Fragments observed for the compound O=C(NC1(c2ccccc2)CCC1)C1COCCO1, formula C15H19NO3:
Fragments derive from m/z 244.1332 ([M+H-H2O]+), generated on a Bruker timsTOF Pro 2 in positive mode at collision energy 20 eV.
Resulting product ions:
91.0547 Th, 2 [C7H7+] / 131.0860 Th, 100 [C10H11+] / 159.0810 Th, 61 [C11H11O+] / 176.1072 Th, 10 [C11H14NO+] / 202.1221 Th, 27 [C13H16NO+] / 244.1339 Th, 9 [C15H18NO2+]
CCS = 153.5
